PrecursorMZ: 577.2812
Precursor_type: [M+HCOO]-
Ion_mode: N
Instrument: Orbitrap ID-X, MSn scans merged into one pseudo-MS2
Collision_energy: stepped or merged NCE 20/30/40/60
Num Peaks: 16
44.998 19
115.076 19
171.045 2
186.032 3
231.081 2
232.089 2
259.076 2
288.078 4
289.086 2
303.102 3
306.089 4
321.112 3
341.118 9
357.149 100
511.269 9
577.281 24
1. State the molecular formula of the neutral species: C30H41FO7
2. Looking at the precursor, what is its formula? C31H42FO9-
3. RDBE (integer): 10
4. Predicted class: Lipids and lipid-like molecules > Steroids and steroid derivatives > Pregnane steroids
5. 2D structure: CC(C)(C)CC(=O)OCC(=O)C12OC(C)(C)OC1CC1C3CCC4=CC(=O)C=CC4(C)C3(F)C(O)CC12C
6. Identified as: Triamcinolone hexacetonide
